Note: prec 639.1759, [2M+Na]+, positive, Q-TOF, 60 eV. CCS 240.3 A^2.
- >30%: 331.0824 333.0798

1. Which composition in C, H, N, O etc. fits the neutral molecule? C15H17ClN2O3
2. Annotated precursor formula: C30H34Cl2N4NaO6+
